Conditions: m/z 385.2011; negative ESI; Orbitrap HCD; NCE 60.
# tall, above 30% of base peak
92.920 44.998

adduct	[M+Cl]-
neutral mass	350.2318
formula	C18H30N4O3
groups	tertiary amine, urea, morpholine
smiles	CCc1onc(C)c1NC(=O)NCC1(N2CCOCC2)CCCCC1
